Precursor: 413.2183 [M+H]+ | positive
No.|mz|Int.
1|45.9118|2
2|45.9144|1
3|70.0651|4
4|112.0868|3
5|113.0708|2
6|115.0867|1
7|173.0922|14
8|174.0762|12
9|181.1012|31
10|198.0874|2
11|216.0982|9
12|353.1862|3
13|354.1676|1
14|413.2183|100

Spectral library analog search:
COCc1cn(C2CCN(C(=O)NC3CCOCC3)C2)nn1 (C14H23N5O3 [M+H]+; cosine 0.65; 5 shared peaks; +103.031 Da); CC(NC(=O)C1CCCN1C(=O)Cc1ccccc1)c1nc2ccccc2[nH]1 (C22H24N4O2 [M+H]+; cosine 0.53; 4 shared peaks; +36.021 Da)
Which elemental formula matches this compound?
C22H28N4O4
Assign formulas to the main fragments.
216.0982 C8H14N3O4+; 181.1012 C14H13+; 174.0762 C7H12NO4+; 112.0868 C5H10N3+; 70.0651 C4H8N+
Any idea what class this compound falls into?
Benzenoids > Benzene and substituted derivatives > Diphenylmethanes
Substructures:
carboxylic acid; amide; guanidine; benzene ring
Structure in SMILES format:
NC(N)=NCCCC(NC(=O)COCC(c1ccccc1)c1ccccc1)C(=O)O
Instrument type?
Orbitrap ID-X
Collision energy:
NCE 20%
